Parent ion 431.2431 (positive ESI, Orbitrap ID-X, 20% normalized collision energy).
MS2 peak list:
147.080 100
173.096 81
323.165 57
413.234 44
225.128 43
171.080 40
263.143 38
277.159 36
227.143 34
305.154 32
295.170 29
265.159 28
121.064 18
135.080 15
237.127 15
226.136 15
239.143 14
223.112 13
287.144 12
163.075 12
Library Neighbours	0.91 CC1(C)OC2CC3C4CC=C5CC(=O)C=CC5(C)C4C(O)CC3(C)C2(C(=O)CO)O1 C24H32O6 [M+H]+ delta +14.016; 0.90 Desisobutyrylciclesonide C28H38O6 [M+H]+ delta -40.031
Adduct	[M+H]+
Formula	C25H34O6
Fragments	323.165 C21H23O3+; 173.096 C12H13O+; 147.080 C10H11O+
Class	Hydroxysteroids
Smiles	CCCC1OC2CC3C4CCC5=CC(=O)C=CC5(C)C4C(O)CC3(C)C2(C(=O)CO)O1
Name	budesonide
